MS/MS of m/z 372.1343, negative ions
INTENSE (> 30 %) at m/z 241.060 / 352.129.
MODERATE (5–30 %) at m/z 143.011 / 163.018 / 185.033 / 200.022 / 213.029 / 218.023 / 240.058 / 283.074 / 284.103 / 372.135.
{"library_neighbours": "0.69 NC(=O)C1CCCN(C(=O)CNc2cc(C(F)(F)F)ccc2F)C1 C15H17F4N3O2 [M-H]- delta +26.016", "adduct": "[M-H]-", "candidate_formulas": "C8H21F5N7O2P (+0.3 ppm), C17H19F4N3O2 (+0.6 ppm), C14H20F5N3O3 (-2.4 ppm), C13H26Cl2FN5O2 (-8.5 ppm), C14H30Cl2N3O2P (-9.9 ppm); 86 CHNOPSFCl formulas within 10 ppm", "formula": "C17H19F4N3O2", "neutral_losses": "FH (hydrogen fluoride) to 352.129", "smiles": "O=C(CNc1cc(C(F)(F)F)ccc1F)N1CCN(C(=O)C2CC2)CC1", "instrument": "Bruker timsTOF Pro 2", "collision_energy": "20/40/60 eV combined", "ccs": "185.6"}
